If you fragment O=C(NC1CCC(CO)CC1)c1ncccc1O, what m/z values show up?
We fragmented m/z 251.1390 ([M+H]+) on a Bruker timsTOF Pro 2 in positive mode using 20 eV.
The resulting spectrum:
(67.054,5%)[C5H7+] (94.029,3%)[C5H4NO+] (95.086,46%)[C7H11+] (122.024,33%)[C6H4NO2+] (139.050,100%)[C6H7N2O2+] (251.141,16%)[C13H19N2O3+]
Collision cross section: 159.7
